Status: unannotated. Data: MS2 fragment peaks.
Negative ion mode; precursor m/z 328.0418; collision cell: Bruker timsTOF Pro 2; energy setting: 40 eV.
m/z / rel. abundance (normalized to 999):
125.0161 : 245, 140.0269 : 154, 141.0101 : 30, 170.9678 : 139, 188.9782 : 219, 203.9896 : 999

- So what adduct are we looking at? [M-H]-
- MolecularFormula: C14H16ClNO4S
- Write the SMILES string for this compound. Cc1cc(Cl)ccc1S(=O)(=O)N1CC2CC1(C(=O)O)C2C
